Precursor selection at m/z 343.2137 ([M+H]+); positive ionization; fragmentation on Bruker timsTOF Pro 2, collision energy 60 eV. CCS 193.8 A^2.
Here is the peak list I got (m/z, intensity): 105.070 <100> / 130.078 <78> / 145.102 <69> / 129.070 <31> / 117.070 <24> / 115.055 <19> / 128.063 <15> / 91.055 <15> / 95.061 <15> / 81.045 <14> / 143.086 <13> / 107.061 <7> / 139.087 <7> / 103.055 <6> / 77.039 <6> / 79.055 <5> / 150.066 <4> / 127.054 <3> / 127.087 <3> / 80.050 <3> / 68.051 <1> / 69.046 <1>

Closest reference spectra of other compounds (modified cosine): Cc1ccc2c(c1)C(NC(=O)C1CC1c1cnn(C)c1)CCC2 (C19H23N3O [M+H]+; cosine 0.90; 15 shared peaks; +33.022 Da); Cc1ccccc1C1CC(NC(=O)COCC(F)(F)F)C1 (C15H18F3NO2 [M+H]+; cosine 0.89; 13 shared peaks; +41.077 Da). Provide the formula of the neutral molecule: C19H26N4O2. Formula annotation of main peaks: 145.102 C11H13+, 130.078 C10H10+, 105.070 C8H9+. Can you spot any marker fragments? 91.055 = benzyl/tropylium. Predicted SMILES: COCCn1cc(CNC(=O)NC2c3cc(C)ccc3CC2C)cn1.
